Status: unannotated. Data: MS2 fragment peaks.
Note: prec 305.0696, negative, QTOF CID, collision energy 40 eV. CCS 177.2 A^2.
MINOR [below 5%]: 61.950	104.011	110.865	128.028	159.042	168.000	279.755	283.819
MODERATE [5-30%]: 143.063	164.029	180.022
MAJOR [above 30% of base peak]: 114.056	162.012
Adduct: [M-H]-
Fragments: 164.029 C9H7ClN-, 162.012 C9H5ClN-, 114.056 C5H8NO2-
Formula: C15H15ClN2O3
Rdbe: 9
Groups: carboxylic acid, amide, benzene ring, indole, aryl chloride
Smiles: [nH]1cc(CC(=O)NC2CC(C(=O)O)C2)c2cc(Cl)ccc12
Name: (1r,3r)-3-[2-(5-chloro-1H-indol-3-yl)acetamido]cyclobutane-1-carboxylic acid
